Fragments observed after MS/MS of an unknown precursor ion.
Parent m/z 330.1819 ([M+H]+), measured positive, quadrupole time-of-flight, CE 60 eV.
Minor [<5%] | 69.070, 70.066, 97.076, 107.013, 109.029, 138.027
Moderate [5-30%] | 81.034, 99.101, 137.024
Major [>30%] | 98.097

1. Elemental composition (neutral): C18H23N3O3
2. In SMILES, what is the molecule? Cc1cc(C)n(CC2CCN(C(=O)c3c(O)cccc3O)CC2)n1
